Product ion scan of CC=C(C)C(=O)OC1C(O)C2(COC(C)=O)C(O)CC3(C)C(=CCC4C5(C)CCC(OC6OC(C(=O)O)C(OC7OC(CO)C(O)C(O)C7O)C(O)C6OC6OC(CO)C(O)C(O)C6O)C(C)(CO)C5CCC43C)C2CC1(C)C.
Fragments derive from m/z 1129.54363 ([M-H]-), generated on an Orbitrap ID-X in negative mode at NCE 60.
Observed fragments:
>30%: 113.02379 [C5H5O3-] 85.02881 [C4H5O2-] 71.01311
